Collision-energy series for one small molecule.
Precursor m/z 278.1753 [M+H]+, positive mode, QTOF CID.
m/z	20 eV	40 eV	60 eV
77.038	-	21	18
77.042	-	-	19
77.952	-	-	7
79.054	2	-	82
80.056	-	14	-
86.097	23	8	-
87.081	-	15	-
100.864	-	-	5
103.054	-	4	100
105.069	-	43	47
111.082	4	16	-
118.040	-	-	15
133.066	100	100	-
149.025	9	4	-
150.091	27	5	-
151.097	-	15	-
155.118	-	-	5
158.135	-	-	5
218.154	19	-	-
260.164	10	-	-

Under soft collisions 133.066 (C9H9O+) leads; under hard collisions 103.054 (C8H7+) leads.
Question: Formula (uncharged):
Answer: C16H23NO3
Question: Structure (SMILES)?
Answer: C(C)(C)C(C)(CC(=O)O)NC(=O)c1ccc(CC)cc1
